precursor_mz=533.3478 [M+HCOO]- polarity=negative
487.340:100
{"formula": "C30H48O5", "instrument": "Orbitrap ID-X", "collision_energy": "NCE 20"}
